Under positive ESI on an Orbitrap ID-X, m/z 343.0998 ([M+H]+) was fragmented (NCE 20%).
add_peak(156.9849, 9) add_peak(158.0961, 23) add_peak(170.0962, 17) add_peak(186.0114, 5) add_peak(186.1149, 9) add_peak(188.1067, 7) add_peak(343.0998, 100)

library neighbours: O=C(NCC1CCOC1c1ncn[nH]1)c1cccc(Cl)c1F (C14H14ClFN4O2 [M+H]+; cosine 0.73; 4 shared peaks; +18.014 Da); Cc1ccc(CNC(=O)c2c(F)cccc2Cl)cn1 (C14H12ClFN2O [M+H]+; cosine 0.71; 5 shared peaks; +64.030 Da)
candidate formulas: C22H15ClN2 (+0.4 ppm), C14H16ClF5N2 (+0.9 ppm), C19H16ClFN2O (-2.9 ppm); 52 CHNOPSFCl formulas within 5 ppm
formula: C19H16ClFN2O
fragments: 186.1149 C12H14N2+, 186.0114 C8H6ClFNO+, 170.0962 C12H12N+, 158.0961 C11H12N+, 156.9849 C7H3ClFO+
smiles: Cn1cc2c3c(cccc31)CN(C(=O)c1cc(F)ccc1Cl)CC2
name: (2-CHLORO-5-FLUOROPHENYL)(1-METHYL-1,3,4,6-TETRAHYDRO-5H-AZEPINO[5,4,3-CD]INDOL-5-YL)METHANONE
